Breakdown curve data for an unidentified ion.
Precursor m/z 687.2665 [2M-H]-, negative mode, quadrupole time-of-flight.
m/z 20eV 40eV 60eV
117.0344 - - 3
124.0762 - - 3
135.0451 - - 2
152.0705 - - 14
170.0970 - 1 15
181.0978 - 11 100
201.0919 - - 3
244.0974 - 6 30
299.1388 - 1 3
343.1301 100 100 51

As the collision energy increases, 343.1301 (C18H19N2O5-) gives way to 181.0978 (C9H13N2O2-) as the dominant ion.
FORMULA: C18H20N2O5
SMILES: Cc1cc(C2(NC(=O)Cc3ccc(C(=O)O)cc3)CCOCC2)on1
